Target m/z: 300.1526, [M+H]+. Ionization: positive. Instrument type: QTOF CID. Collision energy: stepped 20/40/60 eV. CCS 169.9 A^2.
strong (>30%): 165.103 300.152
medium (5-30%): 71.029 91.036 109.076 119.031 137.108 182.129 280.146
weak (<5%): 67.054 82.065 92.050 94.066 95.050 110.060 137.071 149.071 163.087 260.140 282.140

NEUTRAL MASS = 299.1445
PRECURSOR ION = C14H20F2N3O2+
FRAGMENTS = 182.129 C9H16N3O+, 119.031 C5H5F2O+, 109.076 C6H9N2+, 91.036 C4H5F2+, 71.029 C4H4F+
FORMULA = C14H19F2N3O2
RDBE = 6
GROUPS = amide
SMILES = n1[nH]c(=O)c(CNC(=O)C2CC2C(F)F)c(CC)c1CC
